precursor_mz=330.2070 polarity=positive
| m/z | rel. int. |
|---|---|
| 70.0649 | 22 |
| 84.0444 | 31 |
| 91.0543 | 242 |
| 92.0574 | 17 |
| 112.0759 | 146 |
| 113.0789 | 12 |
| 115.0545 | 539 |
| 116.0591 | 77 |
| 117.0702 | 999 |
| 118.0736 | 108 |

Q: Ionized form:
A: [M+H]+
Q: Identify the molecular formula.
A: C20H27NO3
Q: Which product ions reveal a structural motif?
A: 91.0543 = benzyl/tropylium
Q: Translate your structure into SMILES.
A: c1cccc2c1C(N(C(=O)CCOC1CCOCC1)C1CC1)CC2
Q: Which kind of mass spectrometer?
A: Bruker timsTOF Pro 2
Q: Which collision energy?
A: 60 eV
Q: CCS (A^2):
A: 182.7
